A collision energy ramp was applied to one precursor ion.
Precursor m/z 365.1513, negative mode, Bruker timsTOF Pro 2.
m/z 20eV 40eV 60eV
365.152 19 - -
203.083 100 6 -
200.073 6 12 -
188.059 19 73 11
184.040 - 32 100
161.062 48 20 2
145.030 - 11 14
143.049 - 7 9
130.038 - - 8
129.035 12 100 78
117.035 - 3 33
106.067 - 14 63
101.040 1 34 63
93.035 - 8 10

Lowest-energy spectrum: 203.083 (C11H11N2O2-) on top. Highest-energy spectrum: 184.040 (C11H6NO2-) on top.
- PRECURSOR_TYPE: [M-H]-
- Assigned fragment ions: 203.083 C11H11N2O2-; 200.073 C12H10NO2-; 188.059 C10H8N2O2-; 184.040 C11H6NO2-; 161.062 C10H9O2-; 145.030 C9H5O2-; 129.035 C9H5O-; 117.035 C8H5O-
- Neutral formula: C21H22N2O4
- SMILES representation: COCc1c(C(=O)N(C)CC(=O)Nc2ccc(C)cc2)oc2ccccc12
